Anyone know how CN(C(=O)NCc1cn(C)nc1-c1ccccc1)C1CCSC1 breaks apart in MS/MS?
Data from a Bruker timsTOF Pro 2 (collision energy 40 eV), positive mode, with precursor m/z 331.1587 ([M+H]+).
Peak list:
{"data": [[130.0659,268],[144.0804,132],[159.0905,145],[159.0945,232],[160.0930,88],[171.0928,1000],[214.0975,319],[214.1020,88]]}
